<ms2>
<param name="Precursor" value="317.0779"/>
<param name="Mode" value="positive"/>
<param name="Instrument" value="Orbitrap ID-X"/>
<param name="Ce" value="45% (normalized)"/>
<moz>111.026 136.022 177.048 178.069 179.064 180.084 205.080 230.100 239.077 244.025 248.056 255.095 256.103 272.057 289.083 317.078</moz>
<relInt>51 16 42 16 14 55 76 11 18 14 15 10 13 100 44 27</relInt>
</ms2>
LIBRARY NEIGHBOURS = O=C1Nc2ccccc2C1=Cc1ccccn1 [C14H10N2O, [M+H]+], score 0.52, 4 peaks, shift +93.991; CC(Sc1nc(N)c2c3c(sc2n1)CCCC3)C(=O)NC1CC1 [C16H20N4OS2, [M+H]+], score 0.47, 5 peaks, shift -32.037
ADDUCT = [M+H]+
NEUTRAL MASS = 316.0704
FORMULA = C16H16N2OS2
GROUPS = lactam; thiophene
SMILES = C1(C)N=C(c2cccs2)c2c(sc3c2CCCC3)NC1=O
